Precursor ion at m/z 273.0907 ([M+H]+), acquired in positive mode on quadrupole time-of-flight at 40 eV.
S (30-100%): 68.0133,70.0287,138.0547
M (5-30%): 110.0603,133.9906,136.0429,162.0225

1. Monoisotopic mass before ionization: 272.0831
2. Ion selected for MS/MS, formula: C11H17N2O4S+
3. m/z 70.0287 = C3H4NO+
4. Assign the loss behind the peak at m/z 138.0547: C4H9NO2S
5. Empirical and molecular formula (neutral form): C11H16N2O4S
6. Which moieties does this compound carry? amide
7. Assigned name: 4-[3-(propan-2-yl)-1,2-oxazole-5-carbonyl]-1lambda6-thiomorpholine-1,1-dione
8. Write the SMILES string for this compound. CC(C)c1cc(C(=O)N2CCS(=O)(=O)CC2)on1
